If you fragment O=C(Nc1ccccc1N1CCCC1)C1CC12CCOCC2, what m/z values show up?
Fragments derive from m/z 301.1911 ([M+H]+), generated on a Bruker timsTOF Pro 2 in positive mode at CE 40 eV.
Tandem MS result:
1) 77.040 <85> C6H5+
2) 81.071 <6> C6H9+
3) 91.055 <100> C7H7+
4) 93.071 <84> C7H9+
5) 161.108 <16> C10H13N2+
6) 163.124 <61> C10H15N2+
7) 283.181 <8> C18H23N2O+
CCS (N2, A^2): 173.6
